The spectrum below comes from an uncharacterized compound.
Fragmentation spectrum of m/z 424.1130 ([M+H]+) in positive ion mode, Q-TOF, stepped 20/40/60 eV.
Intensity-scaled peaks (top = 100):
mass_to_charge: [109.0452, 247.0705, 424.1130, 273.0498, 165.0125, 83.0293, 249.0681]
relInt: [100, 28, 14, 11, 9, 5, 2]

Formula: C22H18FN3O3S
Rdbe: 15
Smiles: Cc1nn(Cc2ccc(F)cc2)c2sc(C(=O)NC(C(=O)O)c3ccccc3)cc12
